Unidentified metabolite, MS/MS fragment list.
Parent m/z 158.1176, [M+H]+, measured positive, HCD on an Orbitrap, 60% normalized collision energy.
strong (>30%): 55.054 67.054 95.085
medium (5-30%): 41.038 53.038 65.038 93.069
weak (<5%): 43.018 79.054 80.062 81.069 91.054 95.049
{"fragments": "95.085 C7H11+, 93.069 C7H9+, 81.069 C6H9+, 67.054 C5H7+, 65.038 C5H5+, 55.054 C4H7+, 53.038 C4H5+, 41.038 C3H5+", "formula": "C8H15NO2", "groups": "carboxylic acid, primary amine", "smiles": "NCC1CCC(C(=O)O)CC1", "name": "tranexamic acid"}
